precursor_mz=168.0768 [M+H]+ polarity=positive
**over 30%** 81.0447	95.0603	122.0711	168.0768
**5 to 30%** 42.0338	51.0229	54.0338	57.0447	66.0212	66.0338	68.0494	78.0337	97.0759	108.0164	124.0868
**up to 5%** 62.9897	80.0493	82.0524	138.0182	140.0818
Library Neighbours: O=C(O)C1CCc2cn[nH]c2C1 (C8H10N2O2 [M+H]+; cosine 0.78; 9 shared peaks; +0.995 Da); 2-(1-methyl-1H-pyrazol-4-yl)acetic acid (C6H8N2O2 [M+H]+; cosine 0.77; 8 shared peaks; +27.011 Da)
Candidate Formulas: C7H9N3O2 (+0.3 ppm)
Formula: C7H9N3O2
Neutral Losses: CH2O2 (formic acid (or H2O + CO)) to 122.0711
Smiles: CNc1nc(C)cc(C(=O)O)n1
Instrument: Orbitrap ID-X, MSn scans merged into one pseudo-MS2
Collision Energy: merged NCE 20/30/40/60
